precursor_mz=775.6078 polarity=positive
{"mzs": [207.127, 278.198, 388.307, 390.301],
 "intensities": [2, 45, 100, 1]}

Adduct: [2M+H]+
Formula: C22H37N5O
Rdbe: 7
Smiles: CCC1(C)CCN(c2nnc(C(=O)N3CCCC3)n2CCC(C)(C)C2CC2)C1
Instrument: Bruker timsTOF Pro 2
Collision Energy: 60 eV
Ccs: 290.5
